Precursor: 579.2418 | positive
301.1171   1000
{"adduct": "[2M+Na]+", "formula": "C14H18N2O4", "instrument": "Bruker timsTOF Pro 2", "collision_energy": "20 eV", "ccs": "251.8"}
